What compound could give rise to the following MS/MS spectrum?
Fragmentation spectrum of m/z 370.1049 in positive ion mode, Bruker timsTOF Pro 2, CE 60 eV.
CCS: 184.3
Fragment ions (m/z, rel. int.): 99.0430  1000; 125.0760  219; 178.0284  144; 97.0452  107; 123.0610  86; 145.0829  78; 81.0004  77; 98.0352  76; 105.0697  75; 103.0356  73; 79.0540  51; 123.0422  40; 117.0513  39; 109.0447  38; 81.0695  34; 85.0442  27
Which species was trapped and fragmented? [M+H]+. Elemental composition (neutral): C13H18F3N3O4S. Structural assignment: CS(=O)(=O)Cc1noc(NC(=O)CC2CCC(C(F)(F)F)CC2)n1.
